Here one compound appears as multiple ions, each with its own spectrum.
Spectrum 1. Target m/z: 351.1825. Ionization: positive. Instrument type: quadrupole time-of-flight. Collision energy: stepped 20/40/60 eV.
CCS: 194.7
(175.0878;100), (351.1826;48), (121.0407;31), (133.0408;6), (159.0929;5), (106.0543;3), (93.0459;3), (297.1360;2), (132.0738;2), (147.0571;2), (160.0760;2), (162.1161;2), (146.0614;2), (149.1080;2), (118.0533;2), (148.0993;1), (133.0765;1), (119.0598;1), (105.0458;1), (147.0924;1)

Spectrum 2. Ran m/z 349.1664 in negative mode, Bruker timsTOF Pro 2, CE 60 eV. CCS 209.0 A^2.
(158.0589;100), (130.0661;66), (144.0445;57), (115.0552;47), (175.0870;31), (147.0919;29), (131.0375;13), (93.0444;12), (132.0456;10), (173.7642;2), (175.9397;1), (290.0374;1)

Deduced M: 350.1752 from 351.1825 as [M+H]+, 350.1737 from 349.1664 as [M-H]-.
Formula: C20H22N4O2
Fragments: from the [M+H]+ precursor, 175.0878 C10H11N2O+, 159.0929 C10H11N2+, 133.0408 C7H5N2O+, 121.0407 C6H5N2O+, 106.0543 C6H6N2+
Smiles: O=C(NCCC1C(=O)Nc2ccccc21)c1ccc(NCC2CC2)nc1
